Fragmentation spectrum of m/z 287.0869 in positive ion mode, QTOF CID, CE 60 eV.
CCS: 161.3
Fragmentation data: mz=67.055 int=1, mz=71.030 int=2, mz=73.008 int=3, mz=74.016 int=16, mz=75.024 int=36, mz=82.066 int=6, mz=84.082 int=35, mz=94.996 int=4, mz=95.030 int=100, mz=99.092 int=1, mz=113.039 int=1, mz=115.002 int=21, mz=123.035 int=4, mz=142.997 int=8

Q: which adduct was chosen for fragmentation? [M+H]+
Neutral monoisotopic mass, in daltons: 286.0787
What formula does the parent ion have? C12H16FN2O3S+
Fragment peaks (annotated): 142.997 C6H4FOS+; 115.002 C5H4FS+; 95.030 C6H4F+; 84.082 C5H10N+; 82.066 C5H8N+
Give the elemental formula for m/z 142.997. C6H4FOS+
Determine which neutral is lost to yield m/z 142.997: C6H12N2O2
Assigned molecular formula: C12H15FN2O3S
Anyone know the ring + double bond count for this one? 6
Groups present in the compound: lactam; sulfonamide; benzene ring; aryl fluoride
Assigned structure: O=C1NCCCCC1NS(=O)(=O)c1ccc(F)cc1
What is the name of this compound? 4-fluoro-N-(2-oxoazepan-3-yl)benzene-1-sulfonamide
